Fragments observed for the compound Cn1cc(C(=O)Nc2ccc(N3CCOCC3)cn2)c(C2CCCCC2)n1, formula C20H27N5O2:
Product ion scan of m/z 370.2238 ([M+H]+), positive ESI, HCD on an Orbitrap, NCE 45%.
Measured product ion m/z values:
strong (>30%): 191.1178 173.1073
medium (5-30%): 165.1386 134.0962 352.2132 163.1228 181.0972 83.0601
